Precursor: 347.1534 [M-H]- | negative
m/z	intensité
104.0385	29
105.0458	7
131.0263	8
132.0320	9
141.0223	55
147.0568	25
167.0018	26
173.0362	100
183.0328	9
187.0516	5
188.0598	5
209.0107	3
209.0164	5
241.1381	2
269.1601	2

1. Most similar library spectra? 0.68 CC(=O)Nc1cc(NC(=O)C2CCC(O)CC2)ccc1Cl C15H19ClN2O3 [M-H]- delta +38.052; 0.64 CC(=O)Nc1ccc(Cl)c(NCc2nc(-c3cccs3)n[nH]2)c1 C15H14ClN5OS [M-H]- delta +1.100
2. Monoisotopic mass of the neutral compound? 348.1605
3. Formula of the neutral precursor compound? C19H25ClN2O2
4. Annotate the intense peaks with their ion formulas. 183.0328 C8H8ClN2O-; 173.0362 C9H5N2O2-; 167.0018 C7H4ClN2O-; 147.0568 C8H7N2O-; 141.0223 C6H6ClN2-; 132.0320 C7H4N2O-; 105.0458 C6H5N2-; 104.0385 C6H4N2-
5. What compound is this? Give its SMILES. CC(=O)Nc1cc(NC(=O)CC(C2CCC2)C2CCC2)ccc1Cl
6. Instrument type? Bruker timsTOF Pro 2
7. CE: 60 eV
8. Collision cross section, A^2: 190.3
